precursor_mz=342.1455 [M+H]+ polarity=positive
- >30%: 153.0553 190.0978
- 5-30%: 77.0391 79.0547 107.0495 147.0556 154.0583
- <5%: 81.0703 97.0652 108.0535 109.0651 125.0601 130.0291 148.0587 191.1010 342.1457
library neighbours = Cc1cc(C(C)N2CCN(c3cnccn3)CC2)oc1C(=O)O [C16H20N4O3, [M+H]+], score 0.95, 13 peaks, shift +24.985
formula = C18H19N3O4
precursor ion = C18H20N3O4+
fragments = 190.0978 C10H12N3O+; 153.0553 C8H9O3+; 147.0556 C8H7N2O+; 107.0495 C7H7O+; 79.0547 C6H7+; 77.0391 C6H5+
smiles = Cc1cc(C(C)N(C)Cc2nc3ccccc3c(=O)[nH]2)oc1C(=O)O
instrument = Bruker timsTOF Pro 2
collision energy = 20/40/60 eV combined
ccs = 176.7
